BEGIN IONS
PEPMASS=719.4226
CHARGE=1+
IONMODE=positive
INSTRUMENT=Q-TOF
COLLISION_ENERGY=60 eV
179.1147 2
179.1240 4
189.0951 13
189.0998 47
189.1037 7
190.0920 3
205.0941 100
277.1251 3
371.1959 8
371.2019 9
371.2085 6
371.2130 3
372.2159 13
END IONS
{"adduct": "[2M+Na]+", "formula": "C18H28N4O3", "groups": "lactam; methoxy; urea; pyridine", "smiles": "COc1c(C)cnc(CNC(=O)NCCN2CCCCCC2=O)c1C"}
